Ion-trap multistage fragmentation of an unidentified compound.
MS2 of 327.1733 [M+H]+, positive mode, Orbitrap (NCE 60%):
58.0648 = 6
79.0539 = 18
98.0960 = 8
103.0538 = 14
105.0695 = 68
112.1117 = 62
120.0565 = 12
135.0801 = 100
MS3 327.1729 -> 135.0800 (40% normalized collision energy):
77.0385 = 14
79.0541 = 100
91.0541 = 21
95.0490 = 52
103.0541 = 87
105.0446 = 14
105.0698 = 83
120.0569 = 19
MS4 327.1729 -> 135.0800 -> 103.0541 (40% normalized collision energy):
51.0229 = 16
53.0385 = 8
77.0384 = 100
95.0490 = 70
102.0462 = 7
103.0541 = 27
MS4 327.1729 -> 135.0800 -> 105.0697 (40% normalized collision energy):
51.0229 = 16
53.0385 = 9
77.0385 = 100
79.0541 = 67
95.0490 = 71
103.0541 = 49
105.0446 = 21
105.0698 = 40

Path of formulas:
C16H27N2O3S+ -(C7H16N2O2S)-> C9H11O+ -(CH4O)-> C8H7+
C16H27N2O3S+ -(C7H16N2O2S)-> C9H11O+ -(CH2O)-> C8H9+
- Elemental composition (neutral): C16H26N2O3S
- Structure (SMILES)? COc1ccc(CCS(=O)(=O)NCC2CCN(C)CC2)cc1
